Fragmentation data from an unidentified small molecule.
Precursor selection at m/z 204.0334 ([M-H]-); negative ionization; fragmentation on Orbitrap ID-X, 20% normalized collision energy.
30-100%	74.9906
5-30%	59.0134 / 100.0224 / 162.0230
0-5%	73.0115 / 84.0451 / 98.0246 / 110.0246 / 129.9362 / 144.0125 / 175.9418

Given [M-H]-, one obtains M = 204.0334 + 1.0073 = 205.0407 Da.
5 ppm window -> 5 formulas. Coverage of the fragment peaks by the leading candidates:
C10H8ClN3 0.0 ppm, 0%
C7H11NO4S -1.0 ppm, 99%
C5H5F2N5O2 -2.2 ppm, 17%
C8H4FN5O +3.4 ppm, 8%
C6H9FN3O2P -4.7 ppm, 18%
Checked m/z 74.9906 again - fits C2H3OS- under C7H11NO4S, nothing fits under C6H9FN3O2P.
Most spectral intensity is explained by C7H11NO4S; it sits at -1.0 ppm with RDBE 3.
Main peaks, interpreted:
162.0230 C5H8NO3S-, loss of ketene (C2H2O)
100.0224 C4H6NS-, loss of C3H4O4
74.9906 C2H3OS-, loss of C5H7NO3
59.0134 C2H3O2-, loss of C5H7NO2S; acetate or sugar cross-ring ion
Explained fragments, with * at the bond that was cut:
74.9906 *SC(C)=O
59.0134 *C(*)C(=O)O
Answer: Dacisteine; C7H11NO4S; CC(=O)NC(CSC(C)=O)C(=O)O
